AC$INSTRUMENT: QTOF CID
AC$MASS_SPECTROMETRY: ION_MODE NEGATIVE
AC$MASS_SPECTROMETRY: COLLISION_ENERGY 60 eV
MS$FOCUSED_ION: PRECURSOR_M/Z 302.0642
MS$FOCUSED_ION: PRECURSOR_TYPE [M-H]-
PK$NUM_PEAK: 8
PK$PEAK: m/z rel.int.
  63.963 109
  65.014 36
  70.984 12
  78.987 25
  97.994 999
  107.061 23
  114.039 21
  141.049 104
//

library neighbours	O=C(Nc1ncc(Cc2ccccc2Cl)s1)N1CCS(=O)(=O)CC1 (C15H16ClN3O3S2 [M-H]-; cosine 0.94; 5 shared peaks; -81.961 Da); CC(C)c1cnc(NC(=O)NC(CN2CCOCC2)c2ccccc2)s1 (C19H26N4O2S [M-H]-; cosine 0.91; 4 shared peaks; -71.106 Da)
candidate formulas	C10H17Cl2F2N3O (-0.7 ppm), C11H17N3O3S2 (+1.1 ppm), C10H13N3O8 (+4.0 ppm), C8H16ClF2N5OS (-5.7 ppm); 51 CHNOPSFCl formulas within 10 ppm
formula	C11H17N3O3S2
fragments	141.049 C6H9N2S-; 97.994 C3H2N2S-; 65.014 C3HN2-; 63.963 O2S-
smiles	CCCc1cnc(NC(=O)N2CCS(=O)(=O)CC2)s1
